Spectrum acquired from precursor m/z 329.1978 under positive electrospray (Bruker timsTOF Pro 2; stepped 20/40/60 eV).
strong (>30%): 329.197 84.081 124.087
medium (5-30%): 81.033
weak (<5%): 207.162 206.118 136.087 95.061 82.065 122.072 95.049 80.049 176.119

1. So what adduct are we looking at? [M+H]+
2. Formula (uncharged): C18H24N4O2
3. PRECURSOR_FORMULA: C18H25N4O2+
4. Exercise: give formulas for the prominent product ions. 124.087 C6H10N3+, 84.081 C5H10N+, 81.033 C5H5O+
5. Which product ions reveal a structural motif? 84.081 = tetrahydropyridinium (piperidine type)
6. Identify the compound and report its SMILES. Cc1ccc(N(C)C2CCN(C(=O)CCc3ccco3)CC2)nn1
